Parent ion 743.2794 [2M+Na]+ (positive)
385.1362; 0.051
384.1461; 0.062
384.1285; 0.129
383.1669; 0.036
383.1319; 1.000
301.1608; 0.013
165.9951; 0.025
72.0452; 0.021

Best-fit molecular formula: C17H20N4O5. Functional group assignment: ester; amide; pyridine; piperidine; pyrimidine. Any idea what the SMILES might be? CC(=O)OC1CCN(C(=O)c2cnc3c(c2)c(=O)n(C)c(=O)n3C)CC1. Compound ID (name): 1-{1,3-dimethyl-2,4-dioxo-1H,2H,3H,4H-pyrido[2,3-d]pyrimidine-6-carbonyl}piperidin-4-yl acetate. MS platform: Bruker timsTOF Pro 2. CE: stepped 20/40/60 eV. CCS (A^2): 256.9.
